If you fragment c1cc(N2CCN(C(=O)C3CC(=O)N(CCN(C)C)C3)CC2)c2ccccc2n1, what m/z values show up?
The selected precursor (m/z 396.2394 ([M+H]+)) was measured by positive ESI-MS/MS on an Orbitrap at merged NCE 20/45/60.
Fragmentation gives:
# LARGE
110.060 [C6H8NO+] 351.181 [C20H23N4O2+] 396.240 [C22H30N5O2+]
# MEDIUM
70.065 [C4H8N+] 72.081 [C4H10N+] 82.065 [C5H8N+] 124.076 [C7H10NO+] 171.092 [C11H11N2+] 214.134 [C13H16N3+]
# SMALL
42.034 [C2H4N+] 56.049 [C3H6N+] 58.065 [C3H8N+] 138.055 [C7H8NO2+] 183.092 [C12H11N2+] 207.113 [C11H15N2O2+] 226.134 [C14H16N3+] 268.145 [C16H18N3O+]
